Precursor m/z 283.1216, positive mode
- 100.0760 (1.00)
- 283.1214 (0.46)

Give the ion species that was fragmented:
[M+H]+
Exact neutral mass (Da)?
282.1135
What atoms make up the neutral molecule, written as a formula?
C14H19ClN2O2
Translate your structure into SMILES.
O=C(CN1CCOCC1)NCCc1ccc(Cl)cc1
Which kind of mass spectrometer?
Bruker timsTOF Pro 2
Collision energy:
20 eV
Collision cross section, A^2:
161.7
